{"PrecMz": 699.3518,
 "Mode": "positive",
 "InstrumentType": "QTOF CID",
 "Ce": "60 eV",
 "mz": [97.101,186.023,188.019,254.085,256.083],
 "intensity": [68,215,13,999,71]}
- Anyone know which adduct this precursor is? [2M+H]+
- Predicted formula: C19H27NO3S
- Assign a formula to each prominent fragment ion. 254.085 C12H16NO3S+, 186.023 C7H8NO3S+, 97.101 C7H13+
- Structure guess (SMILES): C1CCCCC1(C)NC(=O)c1ccc(S(=O)(=O)C2CCCC2)cc1
